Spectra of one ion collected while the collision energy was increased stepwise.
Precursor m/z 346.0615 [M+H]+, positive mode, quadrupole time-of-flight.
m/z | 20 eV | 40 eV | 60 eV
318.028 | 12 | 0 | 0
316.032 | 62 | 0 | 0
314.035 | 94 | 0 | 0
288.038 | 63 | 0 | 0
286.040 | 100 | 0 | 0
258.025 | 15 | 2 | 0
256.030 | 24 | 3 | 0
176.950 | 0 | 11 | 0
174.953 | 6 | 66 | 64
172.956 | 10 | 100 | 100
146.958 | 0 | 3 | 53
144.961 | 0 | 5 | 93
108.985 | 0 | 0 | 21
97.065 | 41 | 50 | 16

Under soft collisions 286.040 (C13H14Cl2NO2+) leads; under hard collisions 172.956 (C7H3Cl2O+) leads.
Formula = C15H17Cl2NO4
Smiles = c1(C(=O)NCC2(C(=O)OC)CCOCC2)cc(Cl)ccc1Cl
Name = methyl 4-{[(2,5-dichlorophenyl)formamido]methyl}oxane-4-carboxylate
